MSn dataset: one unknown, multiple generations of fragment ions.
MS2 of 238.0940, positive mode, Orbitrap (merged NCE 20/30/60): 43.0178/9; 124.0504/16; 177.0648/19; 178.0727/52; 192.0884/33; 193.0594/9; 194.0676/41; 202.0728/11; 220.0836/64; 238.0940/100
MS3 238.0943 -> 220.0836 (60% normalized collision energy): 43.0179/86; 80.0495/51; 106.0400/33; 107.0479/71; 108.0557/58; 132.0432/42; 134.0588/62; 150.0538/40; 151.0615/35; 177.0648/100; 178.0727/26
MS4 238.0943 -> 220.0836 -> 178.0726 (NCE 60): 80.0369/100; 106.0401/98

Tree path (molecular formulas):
C9H12N5O3+ -(H2O)-> C9H10N5O2+ -(C2H2O)-> C7H8N5O+
ADDUCT	[M+H]+
FORMULA	C9H11N5O3
CLASS	Pterins and derivatives
NAME	(1R,2S)-1-(4-hydroxy-2-imino-1H-pteridin-6-yl)propane-1,2-diol
SMILES	CC(O)C(O)c1cnc2[nH]c(N)nc(=O)c2n1
